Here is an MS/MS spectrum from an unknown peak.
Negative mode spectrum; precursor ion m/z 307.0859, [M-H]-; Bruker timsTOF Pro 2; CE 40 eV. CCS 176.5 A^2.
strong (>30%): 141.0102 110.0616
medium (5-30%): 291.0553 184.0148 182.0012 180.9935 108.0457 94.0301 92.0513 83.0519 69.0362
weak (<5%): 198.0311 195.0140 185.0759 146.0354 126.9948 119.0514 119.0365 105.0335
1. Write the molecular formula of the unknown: C15H17ClN2O3
2. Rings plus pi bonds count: 8
3. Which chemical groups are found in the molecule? amide, methoxy, benzene ring, aryl chloride
4. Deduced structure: COc1cc(C(=O)NCCc2c(C)noc2C)ccc1Cl
